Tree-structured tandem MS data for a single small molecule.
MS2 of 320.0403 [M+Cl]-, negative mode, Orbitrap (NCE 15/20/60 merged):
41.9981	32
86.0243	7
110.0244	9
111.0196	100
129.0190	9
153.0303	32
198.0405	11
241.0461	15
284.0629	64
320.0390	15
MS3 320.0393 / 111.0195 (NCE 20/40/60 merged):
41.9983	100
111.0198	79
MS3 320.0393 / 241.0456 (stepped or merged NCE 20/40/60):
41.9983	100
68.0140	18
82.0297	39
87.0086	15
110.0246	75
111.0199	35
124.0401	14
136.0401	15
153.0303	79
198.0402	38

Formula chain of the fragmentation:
C9H11ClN5O6-, minus C5H8ClN3O4 gives C4H3N2O2-
C9H11ClN5O6-, minus ClH2N3 gives C9H9N2O6-
Molecular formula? C9H11N5O6
Identify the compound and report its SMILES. O1C(n2ccc(=O)[nH]c2=O)C(O)C(O)C1(CO)N=[N+]=[N-]
